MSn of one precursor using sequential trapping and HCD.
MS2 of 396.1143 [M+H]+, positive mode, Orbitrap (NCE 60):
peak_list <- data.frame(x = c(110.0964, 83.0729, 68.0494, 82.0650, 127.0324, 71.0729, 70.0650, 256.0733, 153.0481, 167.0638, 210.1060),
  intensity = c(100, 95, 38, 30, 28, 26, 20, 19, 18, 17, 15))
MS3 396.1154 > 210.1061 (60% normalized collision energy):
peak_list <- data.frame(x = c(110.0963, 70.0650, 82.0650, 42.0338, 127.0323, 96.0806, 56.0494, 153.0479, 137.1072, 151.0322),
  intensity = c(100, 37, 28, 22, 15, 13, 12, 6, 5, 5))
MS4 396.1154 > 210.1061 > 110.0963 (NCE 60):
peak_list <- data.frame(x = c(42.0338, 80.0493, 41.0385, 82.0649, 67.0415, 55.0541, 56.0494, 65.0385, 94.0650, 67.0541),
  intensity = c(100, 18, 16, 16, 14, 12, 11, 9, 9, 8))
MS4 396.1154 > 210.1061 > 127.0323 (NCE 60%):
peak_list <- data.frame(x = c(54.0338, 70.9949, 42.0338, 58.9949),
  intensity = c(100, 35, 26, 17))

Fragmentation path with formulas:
C18H23ClN3O3S+ -(C8H7ClO3)-> C10H16N3S+ -(C3H4N2S)-> C7H12N+
C18H23ClN3O3S+ -(C8H7ClO3)-> C10H16N3S+ -(C5H9N)-> C5H7N2S+
Q: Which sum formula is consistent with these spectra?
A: C18H22ClN3O3S
Q: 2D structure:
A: C1CCN(CCOc2ccc(C(=O)OC)cc2Cl)CC1c1nnc(C)s1
